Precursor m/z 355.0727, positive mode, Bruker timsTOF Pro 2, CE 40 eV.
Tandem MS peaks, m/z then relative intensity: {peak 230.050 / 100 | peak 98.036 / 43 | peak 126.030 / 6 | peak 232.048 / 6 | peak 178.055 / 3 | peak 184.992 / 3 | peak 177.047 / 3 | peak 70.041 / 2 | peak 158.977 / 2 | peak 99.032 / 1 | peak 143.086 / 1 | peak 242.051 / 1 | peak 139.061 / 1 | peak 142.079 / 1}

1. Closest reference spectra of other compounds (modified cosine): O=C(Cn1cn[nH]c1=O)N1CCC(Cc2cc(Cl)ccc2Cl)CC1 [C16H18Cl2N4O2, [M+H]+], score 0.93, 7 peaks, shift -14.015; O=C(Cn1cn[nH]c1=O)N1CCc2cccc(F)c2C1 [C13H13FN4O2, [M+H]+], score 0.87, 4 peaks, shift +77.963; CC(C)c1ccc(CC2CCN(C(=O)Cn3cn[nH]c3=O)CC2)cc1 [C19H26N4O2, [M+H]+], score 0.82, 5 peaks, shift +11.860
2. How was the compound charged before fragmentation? [M+H]+
3. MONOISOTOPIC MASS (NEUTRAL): 354.0650
4. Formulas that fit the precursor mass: C8H16Cl2N10S (-0.8 ppm), C15H16Cl2N4O2 (+1.1 ppm), C15H18ClF3O2S (-3.9 ppm), C9H16ClF4N4O2P (+5.3 ppm), C21H13ClF2O (+8.8 ppm); 142 CHNOPSFCl formulas within 10 ppm
5. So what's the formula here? C15H16Cl2N4O2
6. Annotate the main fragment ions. 230.050 C11H14Cl2N+, 184.992 C9H7Cl2+, 178.055 C11H11Cl+, 126.030 C4H4N3O2+, 98.036 C3H4N3O+
7. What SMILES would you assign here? c1cc(Cl)c(C2CCN(C(=O)Cn3cn[nH]c3=O)CC2)c(Cl)c1
8. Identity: 4-{2-[4-(2,6-dichlorophenyl)piperidin-1-yl]-2-oxoethyl}-4,5-dihydro-1H-1,2,4-triazol-5-one
